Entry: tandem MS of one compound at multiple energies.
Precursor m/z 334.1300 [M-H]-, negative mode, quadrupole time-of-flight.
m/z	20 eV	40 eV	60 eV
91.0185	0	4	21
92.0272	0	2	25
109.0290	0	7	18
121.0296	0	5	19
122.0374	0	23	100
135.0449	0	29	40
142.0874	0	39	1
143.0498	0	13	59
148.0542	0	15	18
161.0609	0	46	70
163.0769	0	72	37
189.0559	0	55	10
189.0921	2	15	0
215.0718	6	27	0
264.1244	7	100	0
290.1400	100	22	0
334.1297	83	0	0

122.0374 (C7H6O2-) becomes the base peak at high energy, while 290.1400 (C16H20NO4-) holds that role at low energy.
Main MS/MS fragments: 290.1400 C16H20NO4-, 264.1244 C14H18NO4-, 215.0718 C13H11O3-, 189.0921 C12H13O2-, 189.0559 C11H9O3-, 163.0769 C10H11O2-, 161.0609 C10H9O2-, 148.0542 C9H8O2-. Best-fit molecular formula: C17H21NO6. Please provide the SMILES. COCCN1C(=O)CCC(C(=O)O)C1c1cccc2c1OCCO2.
